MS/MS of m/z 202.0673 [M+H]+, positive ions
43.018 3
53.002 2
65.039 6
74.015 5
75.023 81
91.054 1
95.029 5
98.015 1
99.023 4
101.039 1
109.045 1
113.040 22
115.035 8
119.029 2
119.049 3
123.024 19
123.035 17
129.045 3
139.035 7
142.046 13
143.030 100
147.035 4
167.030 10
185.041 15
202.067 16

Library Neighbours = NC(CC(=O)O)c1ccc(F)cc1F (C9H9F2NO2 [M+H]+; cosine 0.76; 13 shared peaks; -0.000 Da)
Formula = C9H9F2NO2
Fragments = 185.041 C9H7F2O2+; 142.046 C7H6F2N+; 75.023 C6H3+
Smiles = NC(CC(=O)O)c1c(F)cccc1F
Instrument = Orbitrap ID-X, MSn scans merged into one pseudo-MS2
Collision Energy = merged NCE 15/20/40/60
